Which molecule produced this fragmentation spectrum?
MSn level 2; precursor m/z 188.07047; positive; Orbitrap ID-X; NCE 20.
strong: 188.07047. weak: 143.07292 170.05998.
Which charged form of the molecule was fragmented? [M+H]+
Neutral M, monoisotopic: 187.0633
Formula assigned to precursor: C11H10NO2+
Formula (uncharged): C11H9NO2
Degree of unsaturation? 8
Substructures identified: carboxylic acid; benzene ring; pyridine
Which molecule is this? 2-(QUINOLIN-3-YL)ACETIC ACID
Structure, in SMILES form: O=C(O)Cc1cnc2ccccc2c1
